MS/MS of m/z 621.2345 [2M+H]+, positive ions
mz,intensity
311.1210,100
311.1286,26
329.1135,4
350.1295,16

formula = C15H16F2N2O3
instrument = Bruker timsTOF Pro 2
collision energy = 20 eV
ccs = 245.5
